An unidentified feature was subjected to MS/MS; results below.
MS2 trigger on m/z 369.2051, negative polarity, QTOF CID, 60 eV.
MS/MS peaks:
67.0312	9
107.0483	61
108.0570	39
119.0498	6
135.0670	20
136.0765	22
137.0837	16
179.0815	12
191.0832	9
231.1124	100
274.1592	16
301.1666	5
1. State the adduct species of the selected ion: [M-H]-
2. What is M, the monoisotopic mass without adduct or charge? 370.2117
3. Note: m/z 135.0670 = C6H7N4-
4. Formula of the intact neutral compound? C19H26N6O2
5. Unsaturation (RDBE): 10
6. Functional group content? amide, phenol, tertiary amine, aniline nitrogen, pyridine, pyrrolidine, pyrimidine
7. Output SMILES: CC(C)c1cc(C(=O)N2CCC(N(C)Cc3nccc(N)n3)C2)cc(O)n1
